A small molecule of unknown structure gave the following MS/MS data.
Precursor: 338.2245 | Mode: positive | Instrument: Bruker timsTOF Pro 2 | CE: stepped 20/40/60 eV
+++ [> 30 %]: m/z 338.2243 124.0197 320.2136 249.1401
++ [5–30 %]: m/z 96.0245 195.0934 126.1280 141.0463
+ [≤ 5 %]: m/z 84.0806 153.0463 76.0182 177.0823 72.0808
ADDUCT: [M+H]+
PRECURSOR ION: C18H29FN3O2+
FRAGMENTS: 320.2136 C18H27FN3O+, 249.1401 C14H18FN2O+, 124.0197 C6H3FNO+
FORMULA: C18H28FN3O2
GROUPS: amide; alcohol; tertiary amine; pyridine; piperazine; aryl fluoride
SMILES: O=C(c1ccncc1F)N1CC(CC)N(CC(C)(C)O)CC1CC
